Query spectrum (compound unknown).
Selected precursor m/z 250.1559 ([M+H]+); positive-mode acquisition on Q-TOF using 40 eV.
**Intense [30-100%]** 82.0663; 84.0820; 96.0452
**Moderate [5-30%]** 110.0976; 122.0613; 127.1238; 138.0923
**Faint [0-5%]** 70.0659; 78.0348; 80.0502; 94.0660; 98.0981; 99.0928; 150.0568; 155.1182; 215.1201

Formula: C13H19N3O2
Groups: amide; primary amine; pyridine; piperidine
Smiles: CC(Oc1cccnc1)C(=O)N1CCCC(N)C1
